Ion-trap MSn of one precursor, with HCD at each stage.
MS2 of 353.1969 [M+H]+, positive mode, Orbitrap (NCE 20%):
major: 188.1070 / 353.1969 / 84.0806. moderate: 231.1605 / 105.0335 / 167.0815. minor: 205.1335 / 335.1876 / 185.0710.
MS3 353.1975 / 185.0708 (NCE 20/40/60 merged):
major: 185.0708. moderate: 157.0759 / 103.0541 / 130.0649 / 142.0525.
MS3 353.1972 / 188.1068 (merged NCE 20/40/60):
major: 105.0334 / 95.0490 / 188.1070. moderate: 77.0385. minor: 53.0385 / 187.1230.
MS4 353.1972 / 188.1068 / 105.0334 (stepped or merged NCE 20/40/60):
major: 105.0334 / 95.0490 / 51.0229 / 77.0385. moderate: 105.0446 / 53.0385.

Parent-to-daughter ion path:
C20H25N4O2+, minus C9H16N2O gives C11H9N2O+
C20H25N4O2+, minus C8H11N3O gives C12H14NO+, minus C5H9N gives C7H5O+
{"formula": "C20H24N4O2", "smiles": "O=C(NC1CCCN(C(=O)c2ccccc2)C1)c1n[nH]c2c1CCCC2"}
